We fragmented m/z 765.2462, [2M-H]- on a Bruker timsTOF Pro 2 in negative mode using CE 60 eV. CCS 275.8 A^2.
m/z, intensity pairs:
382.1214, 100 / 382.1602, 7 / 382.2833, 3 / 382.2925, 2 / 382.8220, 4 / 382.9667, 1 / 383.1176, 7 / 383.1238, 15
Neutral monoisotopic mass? 383.1281
From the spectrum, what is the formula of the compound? C20H18FN3O4
Number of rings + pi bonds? 13
